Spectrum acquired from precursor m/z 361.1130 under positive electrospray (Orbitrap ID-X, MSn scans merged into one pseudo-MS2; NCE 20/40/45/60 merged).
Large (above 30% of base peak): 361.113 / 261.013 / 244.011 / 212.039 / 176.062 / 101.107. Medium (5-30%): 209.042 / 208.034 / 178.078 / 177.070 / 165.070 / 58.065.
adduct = [M+H]+
candidate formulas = C19H21ClN2OS (-1.6 ppm), C21H22Cl2O (+2.6 ppm), C12H18ClFN8S (+2.6 ppm), C8H17F5N4O6 (-3.1 ppm), C14H24ClF2O4P (-3.2 ppm); 54 CHNOPSFCl formulas within 5 ppm
formula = C19H21ClN2OS
rdbe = 10
smiles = CN1CCN(C2Cc3ccccc3[S+]([O-])c3ccc(Cl)cc32)CC1
